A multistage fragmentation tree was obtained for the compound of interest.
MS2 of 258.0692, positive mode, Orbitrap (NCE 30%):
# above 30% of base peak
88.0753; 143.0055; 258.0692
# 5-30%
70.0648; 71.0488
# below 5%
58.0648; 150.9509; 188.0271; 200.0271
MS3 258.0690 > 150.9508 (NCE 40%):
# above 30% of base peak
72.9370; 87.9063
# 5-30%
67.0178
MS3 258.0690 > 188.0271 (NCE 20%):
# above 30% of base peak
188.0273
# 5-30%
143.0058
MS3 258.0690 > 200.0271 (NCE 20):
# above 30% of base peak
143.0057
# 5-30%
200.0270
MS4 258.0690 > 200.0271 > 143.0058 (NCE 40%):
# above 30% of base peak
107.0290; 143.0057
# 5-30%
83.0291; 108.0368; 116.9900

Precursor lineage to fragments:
C12H14ClFNO2+ -(C4H6O)-> C8H8ClFNO+
C12H14ClFNO2+ -(C3H6O)-> C9H8ClFNO+ -(C2H3NO)-> C7H5ClF+
Adduct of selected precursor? [M+H]+
Determine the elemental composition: C12H13ClFNO2
Annotation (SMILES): O=C(Cc1c(F)cccc1Cl)N1CC(CO)C1
